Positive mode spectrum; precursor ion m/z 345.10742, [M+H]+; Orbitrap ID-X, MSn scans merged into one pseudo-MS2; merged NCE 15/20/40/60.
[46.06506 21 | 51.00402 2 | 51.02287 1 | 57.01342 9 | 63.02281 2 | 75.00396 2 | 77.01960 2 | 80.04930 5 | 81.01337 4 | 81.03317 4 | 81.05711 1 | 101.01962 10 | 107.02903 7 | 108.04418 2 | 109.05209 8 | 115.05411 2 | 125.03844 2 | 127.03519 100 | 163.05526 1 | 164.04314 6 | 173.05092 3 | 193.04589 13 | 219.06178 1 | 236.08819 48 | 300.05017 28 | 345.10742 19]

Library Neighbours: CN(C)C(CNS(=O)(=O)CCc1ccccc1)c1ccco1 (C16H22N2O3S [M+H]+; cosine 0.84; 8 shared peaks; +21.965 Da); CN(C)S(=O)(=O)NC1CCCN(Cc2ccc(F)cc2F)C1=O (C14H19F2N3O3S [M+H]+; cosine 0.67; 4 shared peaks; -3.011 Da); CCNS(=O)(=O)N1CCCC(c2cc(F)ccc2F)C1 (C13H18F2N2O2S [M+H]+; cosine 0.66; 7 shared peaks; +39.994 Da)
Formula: C15H18F2N2O3S
Smiles: CN(C)C(CNS(=O)(=O)Cc1cc(F)ccc1F)c1ccco1
